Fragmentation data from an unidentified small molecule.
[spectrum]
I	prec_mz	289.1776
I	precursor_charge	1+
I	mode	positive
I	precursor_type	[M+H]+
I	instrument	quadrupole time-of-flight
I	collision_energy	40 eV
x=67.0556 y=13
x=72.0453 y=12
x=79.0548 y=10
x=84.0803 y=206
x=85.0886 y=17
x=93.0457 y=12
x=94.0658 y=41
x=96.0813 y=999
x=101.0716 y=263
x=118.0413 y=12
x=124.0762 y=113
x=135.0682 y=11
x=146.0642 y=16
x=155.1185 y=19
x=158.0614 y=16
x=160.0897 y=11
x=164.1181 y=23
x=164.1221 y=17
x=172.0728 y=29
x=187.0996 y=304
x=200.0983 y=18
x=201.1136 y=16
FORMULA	C14H20N6O
GROUPS	amide; tertiary amine; aniline nitrogen; nitrile; pyridine; piperidine
NAME	2-{4-[(6-amino-5-cyanopyridin-2-yl)amino]piperidin-1-yl}-N-methylacetamide
SMILES	CNC(=O)CN1CCC(Nc2ccc(C#N)c(N)n2)CC1
